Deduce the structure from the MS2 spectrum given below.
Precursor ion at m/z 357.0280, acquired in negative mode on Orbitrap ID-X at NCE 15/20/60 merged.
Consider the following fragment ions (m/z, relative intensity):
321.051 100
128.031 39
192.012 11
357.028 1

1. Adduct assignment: [M+Cl]-
2. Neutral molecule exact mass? 322.0588
3. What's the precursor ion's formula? C15H12ClF2N2O2S-
4. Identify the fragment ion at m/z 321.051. C15H11F2N2O2S-
5. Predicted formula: C15H12F2N2O2S
6. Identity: N-(1,3-benzodioxol-5-ylmethyl)-N'-(3,5-difluorophenyl)thiourea
7. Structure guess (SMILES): Fc1cc(F)cc(NC(=S)NCc2ccc3c(c2)OCO3)c1
